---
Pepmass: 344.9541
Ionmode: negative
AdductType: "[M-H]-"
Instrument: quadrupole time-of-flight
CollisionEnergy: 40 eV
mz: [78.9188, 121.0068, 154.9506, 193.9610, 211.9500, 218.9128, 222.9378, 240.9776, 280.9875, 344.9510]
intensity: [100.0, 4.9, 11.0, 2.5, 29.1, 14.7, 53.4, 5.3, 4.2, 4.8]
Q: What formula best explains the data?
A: C9H10BrF3N2O2S
Q: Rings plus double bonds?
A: 4
Q: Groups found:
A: primary amine; sulfonamide; benzene ring; trifluoromethyl; aryl bromide
Q: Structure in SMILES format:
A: NCCNS(=O)(=O)c1ccc(Br)cc1C(F)(F)F
Q: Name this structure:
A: N-(2-aminoethyl)-4-bromo-2-(trifluoromethyl)benzene-1-sulfonamide
